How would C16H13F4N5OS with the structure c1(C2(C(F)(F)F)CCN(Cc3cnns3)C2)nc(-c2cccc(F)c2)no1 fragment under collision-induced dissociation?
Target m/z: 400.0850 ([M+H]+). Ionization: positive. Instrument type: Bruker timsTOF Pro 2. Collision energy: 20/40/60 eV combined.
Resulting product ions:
high, over 30%: 149.051 [C8H6FN2+]	208.041	273.065 [C12H9F4N2O+] | mid, 5 to 30%: 70.996	95.030 [C6H4F+]	100.022	109.027 [C4H4F3+]	122.041	136.037 [C5H5F3N+]	137.025	146.041	163.031 [C8H4FN2O+]	168.028	174.053	188.035	206.026	236.036	253.059 [C12H8F3N2O+]	314.092 [C14H12F4N3O+]	372.079
CCS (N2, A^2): 184.7
